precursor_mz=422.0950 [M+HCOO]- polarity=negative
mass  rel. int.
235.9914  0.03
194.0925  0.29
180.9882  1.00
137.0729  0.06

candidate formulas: C18H20ClN3O2S (+0.9 ppm), C16H13F6N3O (+1.4 ppm), C9H19ClF2N7O3P (+6.5 ppm), C16H13F2N5O4 (+8.6 ppm); 127 CHNOPSFCl formulas within 10 ppm
formula: C18H20ClN3O2S
fragments: 194.0925 C9H12N3O2-; 180.9882 C9H6ClS-; 137.0729 C7H9N2O-
smiles: Cc1c(CNC(=O)N2CCC3(CNC(=O)C3)C2)sc2ccc(Cl)cc12
instrument: Bruker timsTOF Pro 2
collision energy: 40 eV
ccs: 203.7
